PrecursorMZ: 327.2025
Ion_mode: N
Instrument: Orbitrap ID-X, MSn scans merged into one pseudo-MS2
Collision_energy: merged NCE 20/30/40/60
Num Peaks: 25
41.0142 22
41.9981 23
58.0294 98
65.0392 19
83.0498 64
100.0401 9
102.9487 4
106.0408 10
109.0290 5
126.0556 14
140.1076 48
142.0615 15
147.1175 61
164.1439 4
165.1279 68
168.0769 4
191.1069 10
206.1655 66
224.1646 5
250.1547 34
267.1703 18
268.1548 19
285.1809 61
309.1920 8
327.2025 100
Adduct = [M-H]-
Formula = C15H28N4O4
Diagnostic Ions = 41.9981 = cyanate
Class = Amino acids, peptides, and analogues
Groups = carboxylic acid, amide, alcohol, guanidine
Smiles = CCC(CC)C(NC(C)=O)C1C(N=C(N)N)CC(C(=O)O)C1O
Name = Peramivir
